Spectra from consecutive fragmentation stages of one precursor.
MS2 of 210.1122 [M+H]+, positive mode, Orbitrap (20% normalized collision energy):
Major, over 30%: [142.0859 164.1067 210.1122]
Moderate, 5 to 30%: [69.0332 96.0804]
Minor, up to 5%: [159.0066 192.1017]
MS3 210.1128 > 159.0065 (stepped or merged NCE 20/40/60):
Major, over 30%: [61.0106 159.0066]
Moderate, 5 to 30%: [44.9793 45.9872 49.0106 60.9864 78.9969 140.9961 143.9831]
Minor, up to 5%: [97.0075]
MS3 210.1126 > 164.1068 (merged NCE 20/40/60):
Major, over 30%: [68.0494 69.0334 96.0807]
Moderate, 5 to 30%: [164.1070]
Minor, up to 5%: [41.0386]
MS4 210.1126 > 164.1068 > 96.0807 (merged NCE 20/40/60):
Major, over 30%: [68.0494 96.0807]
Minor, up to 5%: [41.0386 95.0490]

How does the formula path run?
C11H16NO3+ -(C2H13N)-> C9H3O3+
C11H16NO3+ -(CH2O2)-> C10H14NO+ -(C4H4O)-> C6H10N+
- Anyone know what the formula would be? C11H15NO3
- SMILES: O=C(O)C1C2CCC(C2)N1C(=O)C1CC1
